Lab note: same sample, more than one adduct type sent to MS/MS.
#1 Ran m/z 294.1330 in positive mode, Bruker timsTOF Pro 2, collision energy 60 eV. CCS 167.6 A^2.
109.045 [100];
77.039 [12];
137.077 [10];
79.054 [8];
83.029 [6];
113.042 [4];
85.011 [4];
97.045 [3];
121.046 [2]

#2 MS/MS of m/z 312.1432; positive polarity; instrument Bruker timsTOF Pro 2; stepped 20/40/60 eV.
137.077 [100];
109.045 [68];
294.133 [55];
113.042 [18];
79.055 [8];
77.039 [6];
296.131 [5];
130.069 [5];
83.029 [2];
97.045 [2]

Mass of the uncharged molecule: 311.1363 from 294.1330 as [M+H-H2O]+; 311.1359 from 312.1432 as [M+H]+.
- Neutral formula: C16H22FNO2S
- What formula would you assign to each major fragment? from the [M+H-H2O]+ precursor, 137.077 C9H10F+, 113.042 C6H9S+, 109.045 C7H6F+, 79.054 C6H7+, 77.039 C6H5+
- Structure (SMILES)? CC(C)(C(=O)NCC1(O)CCSCC1)c1ccc(F)cc1
